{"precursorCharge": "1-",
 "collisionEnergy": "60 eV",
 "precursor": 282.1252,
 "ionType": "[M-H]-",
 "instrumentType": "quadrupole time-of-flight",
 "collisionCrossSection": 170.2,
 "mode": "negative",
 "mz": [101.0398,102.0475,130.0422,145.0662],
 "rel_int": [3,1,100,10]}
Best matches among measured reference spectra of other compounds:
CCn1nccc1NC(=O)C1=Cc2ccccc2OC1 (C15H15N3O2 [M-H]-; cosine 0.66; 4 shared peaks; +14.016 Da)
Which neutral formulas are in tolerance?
C16H17N3O2 (+1.4 ppm), C9H22FN5S2 (+8.5 ppm), C9H22N3O5P (+9.8 ppm); 21 CHNOPSFCl formulas within 10 ppm
Write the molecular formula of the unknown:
C16H17N3O2
What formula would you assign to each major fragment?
145.0662 C10H9O-, 101.0398 C8H5-
Structure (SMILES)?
CCc1ccc2occ(C(=O)NCc3ccnn3C)c2c1
Compound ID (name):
5-ethyl-N-[(1-methyl-1H-pyrazol-5-yl)methyl]-1-benzofuran-3-carboxamide
